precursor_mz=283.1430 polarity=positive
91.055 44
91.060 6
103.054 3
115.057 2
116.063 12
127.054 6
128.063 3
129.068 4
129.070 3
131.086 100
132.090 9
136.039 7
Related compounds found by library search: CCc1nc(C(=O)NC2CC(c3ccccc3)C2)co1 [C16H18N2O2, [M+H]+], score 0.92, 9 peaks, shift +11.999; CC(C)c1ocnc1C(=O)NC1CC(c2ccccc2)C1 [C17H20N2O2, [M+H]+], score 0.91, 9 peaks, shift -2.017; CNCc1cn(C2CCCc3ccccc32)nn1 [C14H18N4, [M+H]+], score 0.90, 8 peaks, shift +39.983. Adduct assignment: [M+H]+. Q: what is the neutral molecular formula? C17H18N2O2. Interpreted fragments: 136.039 C7H6NO2+; 131.086 C10H11+; 127.054 C10H7+; 116.063 C9H8+; 91.055 C7H7+. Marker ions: 91.055 = benzyl/tropylium. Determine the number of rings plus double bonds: 10. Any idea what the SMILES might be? O=C(Cn1ccccc1=O)NC(c1ccccc1)C1CC1. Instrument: Bruker timsTOF Pro 2. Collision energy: 20/40/60 eV combined. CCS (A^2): 162.6.
